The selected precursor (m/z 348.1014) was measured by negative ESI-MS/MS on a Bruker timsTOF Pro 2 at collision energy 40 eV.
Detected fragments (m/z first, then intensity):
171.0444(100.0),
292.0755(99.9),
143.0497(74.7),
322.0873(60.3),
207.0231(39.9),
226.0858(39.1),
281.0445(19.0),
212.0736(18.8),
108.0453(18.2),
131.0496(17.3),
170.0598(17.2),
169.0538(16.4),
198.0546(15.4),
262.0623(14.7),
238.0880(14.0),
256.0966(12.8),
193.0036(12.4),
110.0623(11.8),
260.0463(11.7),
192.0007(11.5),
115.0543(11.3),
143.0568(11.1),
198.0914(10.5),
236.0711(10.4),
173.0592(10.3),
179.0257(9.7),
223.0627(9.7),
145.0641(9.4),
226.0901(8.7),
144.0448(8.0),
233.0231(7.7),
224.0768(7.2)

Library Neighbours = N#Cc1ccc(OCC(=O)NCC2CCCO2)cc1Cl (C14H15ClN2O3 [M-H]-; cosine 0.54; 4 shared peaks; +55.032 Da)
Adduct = [M-H]-
Neutral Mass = 349.1081
Formula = C18H20ClNO4
Neutral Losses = C2H2 (acetylene) to 322.0873
Smiles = C#CC(NC(=O)c1cc(Cl)c2c(c1)OCCCO2)C1CCOCC1
